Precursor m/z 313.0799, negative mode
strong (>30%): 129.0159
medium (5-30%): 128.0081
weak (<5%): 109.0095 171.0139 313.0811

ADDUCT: [M-H]-
NEUTRAL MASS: 314.0867
FORMULA: C17H12F2N2O2
SMILES: O=C(NCc1ccnc2ccccc12)c1cc(F)c(O)c(F)c1
INSTRUMENT: Bruker timsTOF Pro 2
COLLISION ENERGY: 40 eV
CCS: 177.0
